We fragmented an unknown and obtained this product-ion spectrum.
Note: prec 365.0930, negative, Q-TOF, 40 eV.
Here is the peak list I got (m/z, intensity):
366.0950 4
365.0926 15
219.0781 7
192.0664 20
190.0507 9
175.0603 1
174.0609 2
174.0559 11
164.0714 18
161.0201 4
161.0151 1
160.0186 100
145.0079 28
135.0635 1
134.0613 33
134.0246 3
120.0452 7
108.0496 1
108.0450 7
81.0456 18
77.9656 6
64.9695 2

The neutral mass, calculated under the [M-H]- assumption, is 365.0930 + 1.0073 = 366.1003 Da.
Searched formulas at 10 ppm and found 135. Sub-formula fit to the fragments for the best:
C15H15F5N2O3 0.0 ppm, 96%
C13H12F2N8O3 +0.6 ppm, 96%
C15H18N4O5S +1.3 ppm, 99%
C12H19FN4O6S -1.8 ppm, 99%
C13H20F2N4O2S2 +1.9 ppm, 98%
Rather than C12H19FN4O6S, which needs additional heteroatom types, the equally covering C15H18N4O5S is selected (+1.3 ppm, RDBE 9).
The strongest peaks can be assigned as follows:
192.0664 C10H10NO3-, loss of C5H7N3O2S
164.0714 C9H10NO2-, loss of C6H7N3O3S
160.0186 C4H6N3O2S-, loss of C11H11NO3
145.0079 C4H5N2O2S-, loss of C11H12N2O3
134.0613 C8H8NO-, loss of C7H9N3O4S
Substructures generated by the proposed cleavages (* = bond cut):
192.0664 *C(=O)Nc1ccc2c(c1)OCCCO2
164.0714 *Nc1ccc2c(c1)OCCCO2
160.0186 *NS(=O)(=O)c1cn(C)cn1
145.0079 *S(=O)(=O)c1cn(C)cn1
The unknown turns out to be N-(3,4-dihydro-2H-1,5-benzodioxepin-7-yl)-2-(1-methyl-1H-imidazole-4-sulfonamido)acetamide; its formula is C15H18N4O5S and its SMILES is Cn1cnc(S(=O)(=O)NCC(=O)Nc2ccc3c(c2)OCCCO3)c1.
